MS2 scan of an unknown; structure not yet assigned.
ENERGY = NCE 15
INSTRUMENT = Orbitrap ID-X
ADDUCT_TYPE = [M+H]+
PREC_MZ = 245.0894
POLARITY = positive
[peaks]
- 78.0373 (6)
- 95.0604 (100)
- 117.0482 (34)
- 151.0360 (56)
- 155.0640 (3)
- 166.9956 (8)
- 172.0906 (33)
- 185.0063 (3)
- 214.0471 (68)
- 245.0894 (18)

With [M+H]+ as the ion type, we get M = 245.0894 - 1.0073 = 244.0821.
With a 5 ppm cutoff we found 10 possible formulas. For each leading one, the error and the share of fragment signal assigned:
C9H8N8O +0.1 ppm, 54%
C11H11F3N2O -0.9 ppm, 32%
C9H16N4S2 +2.0 ppm, 96%
C8H18ClFN2OS +3.6 ppm, 35%
C14H10F2N2 +3.8 ppm, 32%
Only C9H16N4S2 explains m/z 117.0482, assigning it to C4H9N2S+; C9H8N8O does not.
Top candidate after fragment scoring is C9H16N4S2 at +2.0 ppm with RDBE 4.
Identify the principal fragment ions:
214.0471 C8H12N3S2+, loss of methylamine (CH5N)
172.0906 C7H14N3S+, loss of C2H3NS
155.0640 C7H11N2S+, loss of C2H6N2S
151.0360 C4H11N2S2+, loss of C5H6N2
117.0482 C4H9N2S+, loss of C5H8N2S
95.0604 C5H7N2+, loss of C4H10N2S2
78.0373 C2H8NS+, loss of C7H9N3S
Parts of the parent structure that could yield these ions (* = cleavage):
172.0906 *NCCSCc1nc[nH]c1C
155.0640 *CCSCc1nc[nH]c1C
151.0360 *SCCNC(S)=NC
117.0482 *CCNC(S)=NC
What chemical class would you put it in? Imidazoles
The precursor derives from Metiamide (C9H16N4S2), SMILES CN=C(S)NCCSCc1nc[nH]c1C.
